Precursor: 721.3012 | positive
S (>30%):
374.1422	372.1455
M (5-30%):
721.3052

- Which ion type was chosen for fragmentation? [2M+Na]+
- Anyone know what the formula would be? C18H24ClN3O2
- Formula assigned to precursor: C36H48Cl2N6NaO4+
- Which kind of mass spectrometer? Bruker timsTOF Pro 2
- Which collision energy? 20 eV
- Collision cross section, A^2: 259.6
